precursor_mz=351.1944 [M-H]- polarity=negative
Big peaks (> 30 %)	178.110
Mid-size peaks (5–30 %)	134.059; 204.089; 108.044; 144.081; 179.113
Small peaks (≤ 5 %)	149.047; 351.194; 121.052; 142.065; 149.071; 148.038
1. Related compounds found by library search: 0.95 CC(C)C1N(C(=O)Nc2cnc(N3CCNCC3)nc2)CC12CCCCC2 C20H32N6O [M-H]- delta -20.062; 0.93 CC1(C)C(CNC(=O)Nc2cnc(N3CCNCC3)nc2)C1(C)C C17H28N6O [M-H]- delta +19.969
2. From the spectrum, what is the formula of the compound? C19H24N6O
3. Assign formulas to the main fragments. 204.089 C9H10N5O-; 178.110 C8H12N5-; 149.047 C6H5N4O-; 144.081 C10H10N-
4. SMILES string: Cc1cccc2c1CN(C(=O)Nc1cnc(N3CCNCC3)nc1)CC2
5. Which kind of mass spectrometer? Bruker timsTOF Pro 2
6. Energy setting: 40 eV
7. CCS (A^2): 199.1
